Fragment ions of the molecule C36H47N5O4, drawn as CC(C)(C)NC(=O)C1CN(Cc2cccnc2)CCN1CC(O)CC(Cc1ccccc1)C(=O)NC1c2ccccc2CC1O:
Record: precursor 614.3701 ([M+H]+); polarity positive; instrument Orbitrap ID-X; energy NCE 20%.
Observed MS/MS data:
abundant: 614.3706 [C36H48N5O4+] / 465.2866 [C27H37N4O3+]
less abundant: 596.3592 [C36H46N5O3+] / 513.2853 [C31H37N4O3+] / 421.2354 / 364.2006 [C22H26N3O2+] / 338.1754 [C21H24NO3+] / 320.1645 [C21H22NO2+] / 277.2021 [C15H25N4O+] / 188.1062 [C12H14NO+]
